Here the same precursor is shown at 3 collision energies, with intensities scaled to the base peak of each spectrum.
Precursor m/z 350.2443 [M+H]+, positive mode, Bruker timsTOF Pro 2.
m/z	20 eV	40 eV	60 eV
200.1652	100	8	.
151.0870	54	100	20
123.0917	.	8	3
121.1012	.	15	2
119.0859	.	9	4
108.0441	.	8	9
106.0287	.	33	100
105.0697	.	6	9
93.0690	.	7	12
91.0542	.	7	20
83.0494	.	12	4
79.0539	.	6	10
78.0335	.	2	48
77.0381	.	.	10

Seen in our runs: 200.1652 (C11H22NO2+) tops the low-energy scan, 106.0287 (C6H4NO+) tops the high-energy scan.
FORMULA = C19H31N3O3
SMILES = C(NC(C1CCOCC1)C1(CO)CCC1)c1ccc(C(=O)N(C)C)[nH]1
